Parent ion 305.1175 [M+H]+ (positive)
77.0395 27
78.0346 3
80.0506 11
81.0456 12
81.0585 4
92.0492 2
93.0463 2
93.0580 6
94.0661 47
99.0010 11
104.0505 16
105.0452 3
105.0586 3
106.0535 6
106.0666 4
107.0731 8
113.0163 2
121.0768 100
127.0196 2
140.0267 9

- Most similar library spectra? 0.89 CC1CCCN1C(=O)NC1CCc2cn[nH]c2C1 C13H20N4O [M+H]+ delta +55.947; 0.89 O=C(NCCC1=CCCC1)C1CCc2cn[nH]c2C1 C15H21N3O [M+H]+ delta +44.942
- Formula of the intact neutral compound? C15H17ClN4O
- Which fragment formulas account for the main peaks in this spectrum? 121.0768 C7H9N2+; 104.0505 C7H6N+; 94.0661 C6H8N+; 81.0456 C4H5N2+; 77.0395 C6H5+
- Which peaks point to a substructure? 77.0395 = phenyl
- Detected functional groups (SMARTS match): amide, aniline nitrogen, benzene ring, pyrazole, aryl chloride
- SMILES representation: C1CCc2cn[nH]c2C1NC(=O)c1cc(NC)ccc1Cl
- Identify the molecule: 2-chloro-5-(methylamino)-N-(4,5,6,7-tetrahydro-1H-indazol-7-yl)benzamide
- Instrument: Bruker timsTOF Pro 2
- CE: 60 eV
- Collision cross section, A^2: 253.1
